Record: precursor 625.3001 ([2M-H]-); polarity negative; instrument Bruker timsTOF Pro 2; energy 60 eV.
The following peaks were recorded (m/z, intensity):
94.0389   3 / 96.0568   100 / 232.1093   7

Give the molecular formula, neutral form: C16H19N5O2. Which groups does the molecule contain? lactam, urea, benzene ring, pyrazole. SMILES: O=C(NCc1cccc(N2CCCC2=O)c1)NCc1cc[nH]n1.
